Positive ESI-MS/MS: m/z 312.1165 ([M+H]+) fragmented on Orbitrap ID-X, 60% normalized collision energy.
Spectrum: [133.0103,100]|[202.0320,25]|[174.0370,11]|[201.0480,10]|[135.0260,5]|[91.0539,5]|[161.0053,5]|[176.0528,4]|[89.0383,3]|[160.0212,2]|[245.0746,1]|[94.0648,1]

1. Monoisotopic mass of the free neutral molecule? 311.1092
2. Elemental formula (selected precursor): C17H18N3OS+
3. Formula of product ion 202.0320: C11H8NOS+
4. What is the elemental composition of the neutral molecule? C17H17N3OS
5. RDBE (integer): 11
6. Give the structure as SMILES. Cc1nc(-c2ccccc2)c(C(=O)NCCn2cccc2)s1
7. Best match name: 2-methyl-4-phenyl-N-[2-(1H-pyrrol-1-yl)ethyl]-1,3-thiazole-5-carboxamide
